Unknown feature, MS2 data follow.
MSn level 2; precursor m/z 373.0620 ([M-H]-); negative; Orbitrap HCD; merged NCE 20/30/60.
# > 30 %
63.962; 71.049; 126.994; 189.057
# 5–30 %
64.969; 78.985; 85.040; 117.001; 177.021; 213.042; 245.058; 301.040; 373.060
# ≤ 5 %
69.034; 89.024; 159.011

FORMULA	C15H19ClN2O5S
SMILES	CC(Oc1ccc(Cl)cc1)C(=O)NNC(=O)CC1CCS(=O)(=O)C1
